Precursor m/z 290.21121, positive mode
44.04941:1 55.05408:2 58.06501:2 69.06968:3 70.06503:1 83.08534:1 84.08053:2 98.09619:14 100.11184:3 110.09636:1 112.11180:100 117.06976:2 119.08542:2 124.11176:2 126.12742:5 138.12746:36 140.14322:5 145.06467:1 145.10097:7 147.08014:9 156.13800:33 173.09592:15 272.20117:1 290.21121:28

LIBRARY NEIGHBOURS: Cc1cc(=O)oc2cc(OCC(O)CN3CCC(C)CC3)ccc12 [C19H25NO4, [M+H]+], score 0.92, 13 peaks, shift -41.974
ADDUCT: [M+H]+
FORMULA: C18H27NO2
SMILES: CC1CCCN(CC(O)COc2ccc3c(c2)CCC3)C1
INSTRUMENT: Orbitrap ID-X
COLLISION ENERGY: 45% (normalized)
